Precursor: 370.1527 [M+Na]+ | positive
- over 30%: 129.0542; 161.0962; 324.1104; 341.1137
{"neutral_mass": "347.1634", "candidate_formulas": "C12H23FN7O2P (0.0 ppm), C21H21N3O2 (+0.3 ppm), C20H26ClNO2 (-5.0 ppm); 25 CHNOPSFCl formulas within 5 ppm", "formula": "C21H21N3O2", "smiles": "CCOc1ccc2ccccc2c1C=NNC(=O)c1ccc(CC)cn1", "instrument": "Orbitrap ID-X", "collision_energy": "NCE 45%"}
